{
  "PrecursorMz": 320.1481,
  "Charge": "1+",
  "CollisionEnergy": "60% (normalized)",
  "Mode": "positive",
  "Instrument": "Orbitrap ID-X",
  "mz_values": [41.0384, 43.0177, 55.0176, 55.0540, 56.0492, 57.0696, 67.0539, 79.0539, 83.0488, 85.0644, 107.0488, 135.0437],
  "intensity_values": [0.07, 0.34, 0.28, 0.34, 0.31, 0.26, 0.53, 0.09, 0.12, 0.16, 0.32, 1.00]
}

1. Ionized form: [M+H]+
2. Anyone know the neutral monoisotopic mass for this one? 319.1420
3. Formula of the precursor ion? C17H22NO5+
4. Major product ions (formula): 135.0437 C8H7O2+; 67.0539 C5H7+; 55.0540 C4H7+
5. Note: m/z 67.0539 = C5H7+
6. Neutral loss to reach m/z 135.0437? C9H15NO3
7. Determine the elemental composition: C17H21NO5
8. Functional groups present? amide; benzene ring
9. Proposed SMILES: O=C(C1COc2ccccc2O1)N1CC(OCC2CCOC2)C1
